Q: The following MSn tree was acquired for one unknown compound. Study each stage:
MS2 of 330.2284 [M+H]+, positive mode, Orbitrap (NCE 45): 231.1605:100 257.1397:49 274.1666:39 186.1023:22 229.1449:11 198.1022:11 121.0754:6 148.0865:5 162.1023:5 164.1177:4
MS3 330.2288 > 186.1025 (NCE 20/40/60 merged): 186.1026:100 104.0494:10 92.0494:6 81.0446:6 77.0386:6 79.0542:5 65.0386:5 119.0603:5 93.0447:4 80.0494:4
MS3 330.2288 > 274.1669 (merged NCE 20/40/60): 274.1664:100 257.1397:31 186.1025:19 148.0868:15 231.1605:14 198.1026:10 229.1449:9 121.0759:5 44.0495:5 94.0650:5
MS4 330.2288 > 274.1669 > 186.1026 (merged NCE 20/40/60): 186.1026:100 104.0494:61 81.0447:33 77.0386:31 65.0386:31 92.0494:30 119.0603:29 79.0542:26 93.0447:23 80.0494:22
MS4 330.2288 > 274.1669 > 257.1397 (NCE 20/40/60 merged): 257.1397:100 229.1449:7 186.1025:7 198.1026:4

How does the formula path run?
C18H28N5O+ -(C7H16N2O)-> C11H12N3+
C18H28N5O+ -(C4H8)-> C14H20N5O+ -(C3H8N2O)-> C11H12N3+
C18H28N5O+ -(C4H8)-> C14H20N5O+ -(H3N)-> C14H17N4O+
Molecular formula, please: C18H27N5O. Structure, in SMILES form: CC(C)(C)NC(=O)N1CC2CN(c3ccc(C4CC4)nn3)CC2C1.
